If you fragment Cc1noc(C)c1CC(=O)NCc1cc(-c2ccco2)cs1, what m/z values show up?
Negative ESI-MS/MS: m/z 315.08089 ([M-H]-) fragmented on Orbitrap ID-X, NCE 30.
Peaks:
315.08017 18 C16H15N2O3S-
149.00594 100 C8H5OS-
125.03511 12
110.06054 50 C6H8NO-
82.02942 11 C4H4NO-
69.03400 61 C4H5O-
